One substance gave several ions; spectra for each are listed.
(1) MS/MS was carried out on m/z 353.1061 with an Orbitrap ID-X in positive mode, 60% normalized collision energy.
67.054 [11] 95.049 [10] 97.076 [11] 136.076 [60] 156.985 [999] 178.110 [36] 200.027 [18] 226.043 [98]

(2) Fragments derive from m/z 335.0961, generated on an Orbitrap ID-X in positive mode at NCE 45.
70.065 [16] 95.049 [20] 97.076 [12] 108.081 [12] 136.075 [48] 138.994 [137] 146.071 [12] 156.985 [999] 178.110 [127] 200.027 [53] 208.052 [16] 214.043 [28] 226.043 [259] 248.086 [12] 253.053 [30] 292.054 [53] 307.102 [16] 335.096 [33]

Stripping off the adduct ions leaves 352.0988 from 353.1061 as [M+H]+, 352.0994 from 335.0961 as [M+H-H2O]+.
Q: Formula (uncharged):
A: C17H18ClFN2O3
Q: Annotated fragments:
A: from the [M+H]+ precursor, 226.043 C11H10ClFNO+; 178.110 C10H14N2O+; 156.985 C7H3ClFO+; 136.076 C8H10NO+
Q: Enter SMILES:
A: O=C(c1c(F)cccc1Cl)N1CCN(CC(O)c2ccco2)CC1
